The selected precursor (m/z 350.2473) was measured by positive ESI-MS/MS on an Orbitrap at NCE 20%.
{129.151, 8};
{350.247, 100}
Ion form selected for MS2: [M+H]+. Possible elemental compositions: C16H35N3O3S (+0.3 ppm), C24H31NO (-1.5 ppm), C16H33ClFN5 (-2.4 ppm), C21H32FNO2 (-4.8 ppm); 8 CHNOPSFCl formulas within 5 ppm. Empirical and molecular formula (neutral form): C24H31NO. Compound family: Steroids and steroid derivatives / Androstane steroids. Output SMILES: n1cccc(C2=CCC3C4CC=C5CC(O)CCC5(C)C4CCC23C)c1. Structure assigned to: Abiraterone.
